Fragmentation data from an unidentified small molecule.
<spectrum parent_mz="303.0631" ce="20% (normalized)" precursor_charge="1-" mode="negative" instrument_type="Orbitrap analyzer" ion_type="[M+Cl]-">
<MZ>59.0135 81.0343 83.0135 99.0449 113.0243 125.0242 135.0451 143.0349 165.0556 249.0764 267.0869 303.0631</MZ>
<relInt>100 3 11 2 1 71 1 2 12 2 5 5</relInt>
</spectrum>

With [M+Cl]- as the ion type, we get M = 303.0631 - 34.9694 = 268.0937.
Within 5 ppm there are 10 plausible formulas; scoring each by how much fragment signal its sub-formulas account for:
C7H17N4O5P +0.2 ppm, 63%
C8H17ClN4O4 -0.5 ppm, 54%
C14H17FO2S +1.4 ppm, 56%
C11H18F2O3S -2.9 ppm, 60%
C13H16O6 -3.7 ppm, 99%
Top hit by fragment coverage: C13H16O6 [-3.7 ppm, RDBE 6]
Which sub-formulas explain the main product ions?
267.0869 C13H15O6-, loss of hydrogen chloride (ClH)
165.0556 C9H9O3-, loss of C4H7ClO3
125.0242 C6H5O3-, loss of C7H11ClO3
83.0135 C4H3O2-, loss of C9H13ClO4
59.0135 C2H3O2-, loss of C11H13ClO4; acetate or sugar cross-ring ion
Annotation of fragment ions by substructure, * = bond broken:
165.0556 *C(O)C(O)C(O)c1ccccc1
83.0135 *C1CC(=O)OC1*
Molecule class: Lactones / Gamma butyrolactones
Conclusion: (4R,5S)-4-hydroxy-5-[(1S,2R,3R)-1,2,3-trihydroxy-3-phenylpropyl]oxolan-2-one, C13H16O6, O=C1CC(O)C(C(O)C(O)C(O)c2ccccc2)O1.
